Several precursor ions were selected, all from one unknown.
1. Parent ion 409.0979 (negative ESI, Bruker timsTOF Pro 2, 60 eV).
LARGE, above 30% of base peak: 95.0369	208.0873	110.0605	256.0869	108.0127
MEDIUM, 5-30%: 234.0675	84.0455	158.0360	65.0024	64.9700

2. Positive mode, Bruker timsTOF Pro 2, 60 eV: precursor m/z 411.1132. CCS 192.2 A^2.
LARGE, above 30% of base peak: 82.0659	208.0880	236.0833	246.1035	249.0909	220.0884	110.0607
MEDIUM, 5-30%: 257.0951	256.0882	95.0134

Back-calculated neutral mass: 410.1052 from 409.0979 as [M-H]-, 410.1059 from 411.1132 as [M+H]+.
Formula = C20H18N4O4S
Fragments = from the [M-H]- precursor, 256.0869 C17H10N3-, 234.0675 C14H8N3O-, 208.0873 C13H10N3-, 108.0127 C2H6NO2S-, 84.0455 C4H6NO-
Smiles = c1ccccc1-n1c(NC(=O)c2ccc(S(=O)(=O)N(C)C)o2)nc2ccccc21
